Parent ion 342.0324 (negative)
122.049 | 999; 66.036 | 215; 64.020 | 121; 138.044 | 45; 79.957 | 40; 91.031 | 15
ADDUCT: [M-H]-
FORMULA: C13H14ClN3O4S
FRAGMENTS: 79.957 O3S-, 66.036 C4H4N-, 64.020 C4H2N-
RDBE: 8
SMILES: CNC(=O)c1cc(S(=O)(=O)Nc2ccc(OC)c(Cl)c2)c[nH]1
INSTRUMENT: Bruker timsTOF Pro 2
COLLISION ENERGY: 60 eV
CCS: 173.2
